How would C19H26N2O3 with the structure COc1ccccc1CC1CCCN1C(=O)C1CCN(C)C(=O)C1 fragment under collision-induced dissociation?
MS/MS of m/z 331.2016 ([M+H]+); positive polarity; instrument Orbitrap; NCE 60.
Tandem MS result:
{"mz": [44.0493,55.0540,82.0647,84.0804,91.0538,94.0647,109.0644,112.0753,121.0644,122.0596,140.0702,150.0546], "int": [73,27,20,35,63,25,27,68,100,18,64,19], "label": ["C2H6N+","C4H7+","C5H8N+","C5H10N+","C7H7+","C6H8N+","C7H9O+","C6H10NO+","C8H9O+","C7H8NO+","C7H10NO2+","C8H8NO2+"]}
